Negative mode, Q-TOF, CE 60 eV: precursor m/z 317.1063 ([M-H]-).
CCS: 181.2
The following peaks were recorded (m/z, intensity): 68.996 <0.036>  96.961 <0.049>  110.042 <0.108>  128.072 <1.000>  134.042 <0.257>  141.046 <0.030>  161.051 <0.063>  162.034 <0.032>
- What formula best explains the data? C15H15FN4O3
- Putative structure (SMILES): CC1(C(=O)O)CCN(C(=O)c2cn(-c3ccc(F)cc3)nn2)C1
- Exam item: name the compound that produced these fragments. 1-[1-(4-fluorophenyl)-1H-1,2,3-triazole-4-carbonyl]-3-methylpyrrolidine-3-carboxylic acid
